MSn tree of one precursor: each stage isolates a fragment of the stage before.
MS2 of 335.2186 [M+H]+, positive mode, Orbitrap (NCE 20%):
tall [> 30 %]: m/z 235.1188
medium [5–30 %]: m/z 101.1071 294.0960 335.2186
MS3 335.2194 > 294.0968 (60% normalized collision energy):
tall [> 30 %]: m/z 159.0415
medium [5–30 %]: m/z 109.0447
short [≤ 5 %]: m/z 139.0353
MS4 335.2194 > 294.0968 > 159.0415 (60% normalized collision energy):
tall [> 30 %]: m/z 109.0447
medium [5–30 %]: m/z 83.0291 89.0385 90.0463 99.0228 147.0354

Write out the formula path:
C16H27N6O2+ -(CH15N)-> C15H12N5O2+ -(C7H7N2O)-> C8H5N3O+
Elemental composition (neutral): C16H26N6O2
Putative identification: 1-(4-methylpiperazin-1-yl)-2-[4-(4-methylpiperazine-1-carbonyl)-1H-pyrazol-5-yl]ethan-1-one
Proposed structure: CN1CCN(C(=O)Cc2[nH]ncc2C(=O)N2CCN(C)CC2)CC1
